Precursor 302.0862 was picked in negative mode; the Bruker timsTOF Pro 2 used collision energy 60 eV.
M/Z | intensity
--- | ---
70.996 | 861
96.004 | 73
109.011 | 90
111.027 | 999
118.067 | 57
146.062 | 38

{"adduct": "[M-H]-", "neutral_mass": "303.0929", "precursor_ion": "C16H16NO3S-", "fragments": "111.027 C6H7S-; 109.011 C6H5S-; 96.004 C5H4S-", "formula": "C16H17NO3S", "rdbe": "9", "groups": "carboxylic acid, amide, benzene ring, thiophene", "smiles": "Cc1cc(C)c(C(=O)Nc2cccc(CCC(=O)O)c2)s1", "name": "3-[3-(3,5-dimethylthiophene-2-amido)phenyl]propanoic acid"}
